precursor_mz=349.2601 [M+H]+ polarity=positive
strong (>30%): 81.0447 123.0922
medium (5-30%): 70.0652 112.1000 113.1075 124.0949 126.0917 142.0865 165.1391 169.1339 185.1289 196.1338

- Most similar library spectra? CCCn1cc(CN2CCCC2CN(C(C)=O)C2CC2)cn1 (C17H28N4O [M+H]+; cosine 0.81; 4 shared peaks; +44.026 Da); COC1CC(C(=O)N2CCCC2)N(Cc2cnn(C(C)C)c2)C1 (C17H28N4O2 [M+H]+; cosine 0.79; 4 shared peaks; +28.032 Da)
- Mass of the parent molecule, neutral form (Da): 348.2525
- Elemental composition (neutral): C19H32N4O2
- Compound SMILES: CC(OCC1CC1)C(=O)N1CCCN(Cc2nccn2C(C)C)CC1
- Instrument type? Bruker timsTOF Pro 2
- Which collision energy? 40 eV
- CCS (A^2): 183.5
